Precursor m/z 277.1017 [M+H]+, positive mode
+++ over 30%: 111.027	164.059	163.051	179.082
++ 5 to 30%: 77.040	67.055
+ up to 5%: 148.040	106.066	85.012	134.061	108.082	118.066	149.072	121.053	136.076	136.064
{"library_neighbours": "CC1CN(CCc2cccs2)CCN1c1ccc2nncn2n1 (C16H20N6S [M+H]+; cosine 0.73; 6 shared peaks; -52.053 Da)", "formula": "C14H16N2O2S", "smiles": "COc1ccc(C(N)=O)cc1NCCc1cccs1", "instrument": "Bruker timsTOF Pro 2", "collision_energy": "40 eV", "ccs": "164.3"}
